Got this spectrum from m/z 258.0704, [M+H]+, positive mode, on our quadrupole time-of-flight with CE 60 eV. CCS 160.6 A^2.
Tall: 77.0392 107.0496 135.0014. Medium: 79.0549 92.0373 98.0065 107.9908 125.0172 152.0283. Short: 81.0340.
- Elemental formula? C13H11N3OS
- Best-matching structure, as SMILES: NCc1ccc(Oc2ncnc3ccsc23)cc1
